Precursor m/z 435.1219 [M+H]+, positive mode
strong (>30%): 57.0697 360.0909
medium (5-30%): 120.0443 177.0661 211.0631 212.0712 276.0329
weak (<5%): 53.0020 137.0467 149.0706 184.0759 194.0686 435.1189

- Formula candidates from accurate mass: C20H22N2O7S (-0.3 ppm), C13H28ClN4O6PS (-2.2 ppm), C16H15F5N6O3 (+4.7 ppm), C20H19FN2O8 (+4.8 ppm); 139 CHNOPSFCl formulas within 5 ppm
- Formula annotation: C20H22N2O7S
- formula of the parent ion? C20H23N2O7S+
- What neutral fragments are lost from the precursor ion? C2H5NO2 (glycine) to 360.0909
- Compound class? Benzenoids > Benzene and substituted derivatives > Benzoic acids and derivatives
- SMILES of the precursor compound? CC(C)(C)C(=O)Oc1ccc(S(=O)(=O)Nc2ccccc2C(=O)NCC(=O)O)cc1
- Name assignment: Sivelestat
- Instrument: Orbitrap ID-X
- Energy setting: NCE 15/20/60 merged
